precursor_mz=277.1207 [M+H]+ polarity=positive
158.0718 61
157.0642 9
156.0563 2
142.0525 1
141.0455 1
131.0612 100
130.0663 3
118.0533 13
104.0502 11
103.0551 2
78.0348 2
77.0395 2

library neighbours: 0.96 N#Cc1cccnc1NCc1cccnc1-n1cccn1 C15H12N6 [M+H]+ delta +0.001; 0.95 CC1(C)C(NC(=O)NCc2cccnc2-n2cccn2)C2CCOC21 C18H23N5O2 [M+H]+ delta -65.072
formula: C15H12N6
groups: nitrile, pyridine, pyrazole
smiles: N#Cc1ccc(NCc2cccnc2-n2cccn2)nc1
name: 6-({[2-(1H-pyrazol-1-yl)pyridin-3-yl]methyl}amino)pyridine-3-carbonitrile
instrument: Bruker timsTOF Pro 2
collision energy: 40 eV
